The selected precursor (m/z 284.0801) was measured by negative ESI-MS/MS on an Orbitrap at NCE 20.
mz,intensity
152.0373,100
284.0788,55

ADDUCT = [M-H]-
NEUTRAL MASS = 285.0873
CANDIDATE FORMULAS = C10H12FN5O4 (+0.2 ppm), C10H18ClF2N3S (-1.5 ppm), C7H13F2N5O5 (-3.9 ppm), C13H11N5O3 (+4.2 ppm); 14 CHNOPSFCl formulas within 5 ppm
FORMULA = C10H12FN5O4
FRAGMENTS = 152.0373 C5H3FN5-
GROUPS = alcohol, imidazole, pyrimidine, aryl fluoride
SMILES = Nc1nc(F)nc2c1ncn2C1OC(CO)C(O)C1O
NAME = Fludarabine
